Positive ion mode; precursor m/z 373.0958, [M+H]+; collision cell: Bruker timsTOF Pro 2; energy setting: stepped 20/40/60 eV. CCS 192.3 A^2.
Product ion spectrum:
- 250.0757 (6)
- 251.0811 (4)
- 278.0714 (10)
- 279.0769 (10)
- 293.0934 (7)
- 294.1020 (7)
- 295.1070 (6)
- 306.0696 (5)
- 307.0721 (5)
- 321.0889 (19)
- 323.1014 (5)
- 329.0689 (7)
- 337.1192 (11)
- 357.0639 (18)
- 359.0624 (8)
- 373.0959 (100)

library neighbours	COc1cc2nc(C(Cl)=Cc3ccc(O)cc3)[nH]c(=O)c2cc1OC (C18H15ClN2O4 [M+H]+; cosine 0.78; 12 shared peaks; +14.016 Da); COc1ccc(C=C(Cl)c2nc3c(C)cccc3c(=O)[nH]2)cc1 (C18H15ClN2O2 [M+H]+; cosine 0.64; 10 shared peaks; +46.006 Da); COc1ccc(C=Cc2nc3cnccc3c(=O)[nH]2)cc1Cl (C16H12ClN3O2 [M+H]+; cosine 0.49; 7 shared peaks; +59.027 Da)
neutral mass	372.0877
formula	C19H17ClN2O4
precursor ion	C19H18ClN2O4+
fragments	357.0639 C18H14ClN2O4+, 337.1192 C19H17N2O4+, 329.0689 C17H14ClN2O3+
neutral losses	ClH (hydrogen chloride) to 337.1192
smiles	COc1cccc(C=C(Cl)c2nc3cc(OC)c(OC)cc3c(=O)[nH]2)c1
